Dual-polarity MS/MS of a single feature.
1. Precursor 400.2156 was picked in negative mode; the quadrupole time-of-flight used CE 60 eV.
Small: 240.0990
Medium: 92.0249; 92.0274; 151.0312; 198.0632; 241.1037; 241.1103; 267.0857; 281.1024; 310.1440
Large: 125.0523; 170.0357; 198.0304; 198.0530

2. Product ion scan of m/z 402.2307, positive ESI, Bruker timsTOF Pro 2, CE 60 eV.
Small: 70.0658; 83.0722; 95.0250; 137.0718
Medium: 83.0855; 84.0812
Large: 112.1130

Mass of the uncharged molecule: 401.2229 from 400.2156 as [M-H]-, 401.2234 from 402.2307 as [M+H]+.
formula: C21H28FN5O2
fragments: from the [M-H]- precursor, 281.1024 C15H13N4O2-, 151.0312 C7H4FN2O-, 125.0523 C6H6FN2-, 92.0249 C4H2N3-
smiles: CCCn1cc(C(=O)Nc2cc(NC(=O)CN3CCCCC3C)ccc2F)cn1
name: N-{2-fluoro-5-[2-(2-methylpiperidin-1-yl)acetamido]phenyl}-1-propyl-1H-pyrazole-4-carboxamide
